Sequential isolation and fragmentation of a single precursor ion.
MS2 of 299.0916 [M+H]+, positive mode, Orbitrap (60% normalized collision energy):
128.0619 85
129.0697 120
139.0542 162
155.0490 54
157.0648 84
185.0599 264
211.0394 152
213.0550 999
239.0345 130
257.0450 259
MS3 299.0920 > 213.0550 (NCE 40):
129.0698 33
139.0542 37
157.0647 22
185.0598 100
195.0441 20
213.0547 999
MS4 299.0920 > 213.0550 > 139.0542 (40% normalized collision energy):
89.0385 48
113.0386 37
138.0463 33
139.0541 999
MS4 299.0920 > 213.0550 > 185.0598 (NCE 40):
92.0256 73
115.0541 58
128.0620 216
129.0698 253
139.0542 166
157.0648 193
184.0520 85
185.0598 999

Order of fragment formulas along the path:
C17H15O5+ -(C4H6O2)-> C13H9O3+ -(CO)-> C12H9O2+
Based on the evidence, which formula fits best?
C17H14O5
Putative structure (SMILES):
c1c(OC(C)C)ccc2c(=O)c3cc(C(=O)O)ccc3oc12
